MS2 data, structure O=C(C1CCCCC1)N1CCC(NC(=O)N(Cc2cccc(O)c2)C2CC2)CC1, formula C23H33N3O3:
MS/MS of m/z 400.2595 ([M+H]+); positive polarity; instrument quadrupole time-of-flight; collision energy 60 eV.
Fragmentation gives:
LARGE at m/z 107.0495 [C7H7O+].
MEDIUM at m/z 77.0388 [C6H5+], 79.0543 [C6H7+], 83.0860 [C6H11+], 84.0821 [C5H10N+].
SMALL at m/z 120.0808 [C8H10N+], 127.0872 [C6H11N2O+], 133.1018.
Ion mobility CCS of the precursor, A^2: 194.7
